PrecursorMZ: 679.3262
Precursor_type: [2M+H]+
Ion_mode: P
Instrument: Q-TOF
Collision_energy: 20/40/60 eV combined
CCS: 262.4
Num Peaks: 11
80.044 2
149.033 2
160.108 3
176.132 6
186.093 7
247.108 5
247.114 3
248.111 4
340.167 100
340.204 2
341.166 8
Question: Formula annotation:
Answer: C19H21N3O3
Question: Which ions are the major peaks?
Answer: 340.167 C19H22N3O3+, 247.108 C13H15N2O3+, 176.132 C11H16N2+
Question: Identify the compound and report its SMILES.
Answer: COC(=O)c1cccc(C(=O)N2CCCCCC2c2ccncc2)n1
